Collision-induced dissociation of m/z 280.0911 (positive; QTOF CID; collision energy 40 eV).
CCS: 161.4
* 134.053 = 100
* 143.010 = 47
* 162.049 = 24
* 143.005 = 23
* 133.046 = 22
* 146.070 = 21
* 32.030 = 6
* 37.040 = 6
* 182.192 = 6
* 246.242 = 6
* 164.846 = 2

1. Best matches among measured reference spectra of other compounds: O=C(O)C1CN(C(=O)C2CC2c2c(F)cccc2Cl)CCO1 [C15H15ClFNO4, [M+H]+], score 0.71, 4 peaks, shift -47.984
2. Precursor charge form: [M+H-NH3]+
3. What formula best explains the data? C15H18ClFN2O
4. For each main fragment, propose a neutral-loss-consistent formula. 134.053 C9H7F+; 133.046 C9H6F+
5. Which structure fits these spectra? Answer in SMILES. NC1CCCN(C(=O)C2CC2c2c(F)cccc2Cl)C1
